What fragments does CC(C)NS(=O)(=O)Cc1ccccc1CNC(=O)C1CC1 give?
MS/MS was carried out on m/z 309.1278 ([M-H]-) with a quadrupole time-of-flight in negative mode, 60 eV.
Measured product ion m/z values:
122.0265;24
116.0506;39
105.9969;260
64.9716;613
63.9636;999
Ion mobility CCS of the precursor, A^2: 170.5
